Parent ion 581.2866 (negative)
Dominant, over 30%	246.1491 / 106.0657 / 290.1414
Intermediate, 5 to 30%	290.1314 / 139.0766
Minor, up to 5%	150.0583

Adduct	[2M-H]-
Formula	C16H21NO4
Fragments	290.1414 C16H20NO4-; 246.1491 C15H20NO2-; 139.0766 C8H11O2-; 106.0657 C7H8N-
Rdbe	7
Smiles	Cc1cc(NC(=O)C2C(C)OC(C)C2C)ccc1C(=O)O
Instrument	Bruker timsTOF Pro 2
Collision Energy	60 eV
Ccs	262.3
